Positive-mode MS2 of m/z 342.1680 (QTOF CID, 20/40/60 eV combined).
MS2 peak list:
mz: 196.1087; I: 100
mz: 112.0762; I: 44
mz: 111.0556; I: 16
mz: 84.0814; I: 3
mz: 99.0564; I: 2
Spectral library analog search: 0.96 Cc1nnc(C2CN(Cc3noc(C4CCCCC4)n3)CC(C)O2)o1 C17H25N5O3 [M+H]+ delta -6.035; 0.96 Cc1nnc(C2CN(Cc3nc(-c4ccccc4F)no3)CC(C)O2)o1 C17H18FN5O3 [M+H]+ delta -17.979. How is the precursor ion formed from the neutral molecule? [M+H]+. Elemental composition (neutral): C16H19N7O2. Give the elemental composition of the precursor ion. C16H20N7O2+. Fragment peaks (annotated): 196.1087 C9H14N3O2+; 112.0762 C6H10NO+; 111.0556 C5H7N2O+; 84.0814 C5H10N+. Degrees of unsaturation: 11. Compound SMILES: Cc1nnc(C2CN(Cc3nnnn3-c3ccccc3)CC(C)O2)o1. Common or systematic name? (2R,6R)-2-methyl-6-(5-methyl-1,3,4-oxadiazol-2-yl)-4-[(1-phenyl-1H-1,2,3,4-tetrazol-5-yl)methyl]morpholine.
